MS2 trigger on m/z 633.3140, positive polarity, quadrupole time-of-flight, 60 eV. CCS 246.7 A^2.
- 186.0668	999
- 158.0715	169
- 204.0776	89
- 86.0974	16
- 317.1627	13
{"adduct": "[2M+H]+", "formula": "C16H20N4O3", "fragments": "204.0776 C10H10N3O2+; 186.0668 C10H8N3O+; 158.0715 C9H8N3+", "groups": "ester, amide, benzene ring", "smiles": "Cc1nc(-c2cccc(C(=O)OC(C)C(=O)NC(C)C)c2)n[nH]1", "name": "1-[(propan-2-yl)carbamoyl]ethyl 3-(5-methyl-1H-1,2,4-triazol-3-yl)benzoate"}
